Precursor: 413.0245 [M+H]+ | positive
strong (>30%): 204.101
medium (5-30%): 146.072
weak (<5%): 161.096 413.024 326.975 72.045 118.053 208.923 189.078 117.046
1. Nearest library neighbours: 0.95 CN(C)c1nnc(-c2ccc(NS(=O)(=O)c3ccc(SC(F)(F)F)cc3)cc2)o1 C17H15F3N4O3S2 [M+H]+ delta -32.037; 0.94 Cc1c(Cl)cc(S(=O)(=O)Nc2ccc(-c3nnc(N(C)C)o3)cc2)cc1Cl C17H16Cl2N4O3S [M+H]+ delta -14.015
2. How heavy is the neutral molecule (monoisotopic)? 412.0164
3. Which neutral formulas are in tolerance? C16H14Cl2N4O3S (+2.1 ppm), C10H16Cl2F2N4O5S (-3.5 ppm), C15H8F4N6S2 (-3.8 ppm), C13H11ClF6O6 (+5.8 ppm), C14H7ClF2N6O5 (+9.2 ppm); 288 CHNOPSFCl formulas within 10 ppm
4. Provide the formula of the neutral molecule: C16H14Cl2N4O3S
5. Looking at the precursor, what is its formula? C16H15Cl2N4O3S+
6. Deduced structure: CN(C)c1nnc(-c2ccc(NS(=O)(=O)c3ccc(Cl)cc3Cl)cc2)o1
7. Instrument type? Bruker timsTOF Pro 2
8. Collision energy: 40 eV
9. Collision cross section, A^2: 199.8
